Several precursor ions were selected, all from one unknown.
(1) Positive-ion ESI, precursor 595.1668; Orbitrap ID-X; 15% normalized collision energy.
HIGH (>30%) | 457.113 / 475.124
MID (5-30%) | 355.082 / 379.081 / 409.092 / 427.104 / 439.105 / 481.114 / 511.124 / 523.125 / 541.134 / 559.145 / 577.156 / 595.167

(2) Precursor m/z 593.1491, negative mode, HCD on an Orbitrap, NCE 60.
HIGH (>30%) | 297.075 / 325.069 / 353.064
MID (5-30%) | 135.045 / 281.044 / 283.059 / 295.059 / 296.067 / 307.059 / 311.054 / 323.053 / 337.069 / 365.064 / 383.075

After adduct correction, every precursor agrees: 594.1595 from 595.1668 as [M+H]+, 594.1564 from 593.1491 as [M-H]-.
formula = C27H30O15
fragments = from the [M-H]- precursor, 383.075 C20H15O8-; 353.064 C19H13O7-; 325.069 C18H13O6-; 297.075 C17H13O5-; 296.067 C17H12O5-
smiles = O=c1c(-c2ccc(O)cc2)coc2c(C3OC(CO)C(O)C(O)C3O)c(O)c(C3OC(CO)C(O)C(O)C3O)c(O)c12
name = Paniculatin
